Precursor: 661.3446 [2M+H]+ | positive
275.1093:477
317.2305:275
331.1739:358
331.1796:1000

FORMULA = C17H22N4O3
INSTRUMENT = Bruker timsTOF Pro 2
COLLISION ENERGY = 20 eV
CCS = 249.1
